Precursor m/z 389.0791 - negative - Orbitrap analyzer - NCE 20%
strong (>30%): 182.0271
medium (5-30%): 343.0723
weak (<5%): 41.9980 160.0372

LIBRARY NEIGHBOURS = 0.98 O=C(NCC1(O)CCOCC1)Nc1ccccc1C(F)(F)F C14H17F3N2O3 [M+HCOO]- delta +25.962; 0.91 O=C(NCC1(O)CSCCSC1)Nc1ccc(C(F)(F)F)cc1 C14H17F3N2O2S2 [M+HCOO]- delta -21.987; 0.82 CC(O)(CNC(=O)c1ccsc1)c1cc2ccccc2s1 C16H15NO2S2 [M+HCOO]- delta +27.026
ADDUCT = [M+HCOO]-
FORMULA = C15H15F3N2O2S
FRAGMENTS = 343.0723 C15H14F3N2O2S-, 160.0372 C7H5F3N-, 41.9980 CNO-
GROUPS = alcohol, urea, benzene ring, thiophene, trifluoromethyl
SMILES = CC(O)(CNC(=O)Nc1cccc(C(F)(F)F)c1)c1cccs1
